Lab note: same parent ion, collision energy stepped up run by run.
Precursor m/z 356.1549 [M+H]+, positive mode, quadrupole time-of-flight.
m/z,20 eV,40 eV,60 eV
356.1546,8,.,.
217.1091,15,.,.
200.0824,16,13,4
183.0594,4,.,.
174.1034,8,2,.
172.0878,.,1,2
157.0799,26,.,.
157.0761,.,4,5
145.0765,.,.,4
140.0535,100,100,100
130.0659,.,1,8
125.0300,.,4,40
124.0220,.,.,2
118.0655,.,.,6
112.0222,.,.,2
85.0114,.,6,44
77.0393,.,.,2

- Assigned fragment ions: 217.1091 C11H13N4O+; 200.0824 C11H10N3O+; 157.0799 C7H13N2S+; 140.0535 C7H10NS+; 125.0300 C6H7NS+
- Assigned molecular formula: C18H21N5OS
- What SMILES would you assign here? CCc1nc(C(C)NC(=O)Nc2cnn(-c3ccccc3)c2C)cs1
